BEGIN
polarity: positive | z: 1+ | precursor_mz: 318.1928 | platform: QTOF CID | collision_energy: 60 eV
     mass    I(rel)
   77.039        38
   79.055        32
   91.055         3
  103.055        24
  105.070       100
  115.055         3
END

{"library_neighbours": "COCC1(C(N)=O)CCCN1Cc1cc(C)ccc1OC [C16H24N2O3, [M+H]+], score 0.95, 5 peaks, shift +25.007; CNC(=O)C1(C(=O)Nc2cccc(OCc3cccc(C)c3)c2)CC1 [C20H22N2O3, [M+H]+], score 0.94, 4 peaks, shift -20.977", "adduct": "[M+H]+", "candidate_formulas": "C8H25ClFN9O (+0.2 ppm), C16H23N5O2 (+1.1 ppm), C11H23F4N5O (+5.2 ppm), C14H22F3N5 (+8.8 ppm); 15 CHNOPSFCl formulas within 10 ppm", "formula": "C16H23N5O2", "precursor_ion": "C16H24N5O2+", "fragments": "105.070 C8H9+; 103.055 C8H7+; 79.055 C6H7+; 77.039 C6H5+", "smiles": "COC1(CO)CCN(c2nnnn2Cc2cccc(C)c2)CC1"}
